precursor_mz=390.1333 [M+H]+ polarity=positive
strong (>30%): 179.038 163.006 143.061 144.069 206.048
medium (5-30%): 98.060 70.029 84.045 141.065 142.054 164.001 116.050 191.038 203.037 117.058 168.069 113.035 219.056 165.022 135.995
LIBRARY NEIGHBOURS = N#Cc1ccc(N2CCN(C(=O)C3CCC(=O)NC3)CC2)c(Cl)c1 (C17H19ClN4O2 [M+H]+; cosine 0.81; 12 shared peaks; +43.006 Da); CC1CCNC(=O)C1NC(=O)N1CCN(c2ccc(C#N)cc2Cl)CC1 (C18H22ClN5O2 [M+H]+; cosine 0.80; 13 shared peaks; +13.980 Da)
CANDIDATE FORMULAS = C18H20ClN5O3 (+1.4 ppm), C15H21ClFN5O4 (-1.5 ppm), C10H20F5N3O7 (+10.0 ppm); 121 CHNOPSFCl formulas within 10 ppm
FORMULA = C18H20ClN5O3
GROUPS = imide, aniline nitrogen, nitrile, urea, benzene ring, piperazine, aryl chloride
NAME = 4-(2-chloro-4-cyanophenyl)-N-(1-methyl-2,6-dioxopiperidin-3-yl)piperazine-1-carboxamide
SMILES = CN1C(=O)CCC(NC(=O)N2CCN(c3ccc(C#N)cc3Cl)CC2)C1=O
INSTRUMENT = Bruker timsTOF Pro 2
COLLISION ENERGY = 60 eV
CCS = 200.1
